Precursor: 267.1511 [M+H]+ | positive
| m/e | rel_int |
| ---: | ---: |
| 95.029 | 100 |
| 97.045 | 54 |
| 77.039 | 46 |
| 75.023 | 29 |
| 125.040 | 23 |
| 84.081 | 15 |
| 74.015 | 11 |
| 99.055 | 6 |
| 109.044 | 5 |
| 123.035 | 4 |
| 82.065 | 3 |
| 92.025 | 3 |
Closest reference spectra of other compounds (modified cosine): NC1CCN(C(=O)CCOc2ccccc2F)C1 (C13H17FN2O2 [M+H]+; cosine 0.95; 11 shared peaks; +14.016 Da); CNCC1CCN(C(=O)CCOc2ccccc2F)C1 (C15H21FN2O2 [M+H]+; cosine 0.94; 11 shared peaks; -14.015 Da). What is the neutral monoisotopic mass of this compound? 266.1431. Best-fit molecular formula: C14H19FN2O2. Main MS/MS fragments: 125.040 C7H6FO+; 97.045 C6H6F+; 95.029 C6H4F+; 77.039 C6H5+; 75.023 C6H3+. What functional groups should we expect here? amide; primary amine; benzene ring; piperidine; aryl fluoride. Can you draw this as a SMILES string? C(CC(=O)N1CCC(N)CC1)Oc1ccccc1F. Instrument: Bruker timsTOF Pro 2. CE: 60 eV. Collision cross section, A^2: 158.2.
